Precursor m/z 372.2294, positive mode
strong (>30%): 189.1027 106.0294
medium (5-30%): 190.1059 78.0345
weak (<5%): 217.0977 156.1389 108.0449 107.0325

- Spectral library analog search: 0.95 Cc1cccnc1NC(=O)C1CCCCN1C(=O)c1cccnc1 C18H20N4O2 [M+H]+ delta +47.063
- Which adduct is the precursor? [M+H]+
- MolecularFormula: C21H29N3O3
- Note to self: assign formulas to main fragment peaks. 189.1027 C11H13N2O+; 106.0294 C6H4NO+; 78.0345 C5H4N+
- Index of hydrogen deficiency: 9
- SMILES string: CCOC1CC2(CCN(C(=O)C3CCCCN3C(=O)c3cccnc3)C2)C1
- Known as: 2-ethoxy-6-[1-(pyridine-3-carbonyl)piperidine-2-carbonyl]-6-azaspiro[3.4]octane
- Instrument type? Bruker timsTOF Pro 2
- Which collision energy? 40 eV
- Collision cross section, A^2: 200.1
